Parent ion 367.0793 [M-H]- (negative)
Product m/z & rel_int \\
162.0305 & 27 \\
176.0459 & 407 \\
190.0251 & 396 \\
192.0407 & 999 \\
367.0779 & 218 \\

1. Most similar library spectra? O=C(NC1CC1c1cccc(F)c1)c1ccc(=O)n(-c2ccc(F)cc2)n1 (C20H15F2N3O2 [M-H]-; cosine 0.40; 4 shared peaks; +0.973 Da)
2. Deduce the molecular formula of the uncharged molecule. C16H12N6O5
3. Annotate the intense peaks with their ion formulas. 192.0407 C8H6N3O3-; 190.0251 C8H4N3O3-; 176.0459 C8H6N3O2-
4. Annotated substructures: nitro, benzene ring, imidazole
5. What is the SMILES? O=[N+]([O-])c1ccc2nc(COCc3nc4ccc([N+](=O)[O-])cc4[nH]3)[nH]c2c1
6. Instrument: Orbitrap ID-X
7. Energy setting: NCE 30
